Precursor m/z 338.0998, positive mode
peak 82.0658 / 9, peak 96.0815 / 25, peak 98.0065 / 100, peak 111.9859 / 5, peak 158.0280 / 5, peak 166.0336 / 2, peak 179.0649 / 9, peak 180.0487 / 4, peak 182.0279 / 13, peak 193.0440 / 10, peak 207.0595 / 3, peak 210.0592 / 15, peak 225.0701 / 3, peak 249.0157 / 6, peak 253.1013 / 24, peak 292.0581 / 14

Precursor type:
[M+H]+
Exact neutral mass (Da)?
337.0919
Empirical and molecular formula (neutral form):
C15H19N3O2S2
Parent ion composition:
C15H20N3O2S2+
Assign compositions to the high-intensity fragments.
292.0581 C13H14N3OS2+, 253.1013 C12H17N2O2S+, 210.0592 C10H12NO2S+, 98.0065 C4H4NS+, 96.0815 C6H10N+
What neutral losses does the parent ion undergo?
C2H6O (ethanol) to 292.0581
Any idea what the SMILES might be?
CCOC(=O)c1csc(C2CCN(Cc3cncs3)CC2)n1
MS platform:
Bruker timsTOF Pro 2
Energy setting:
40 eV
Collision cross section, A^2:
175.8
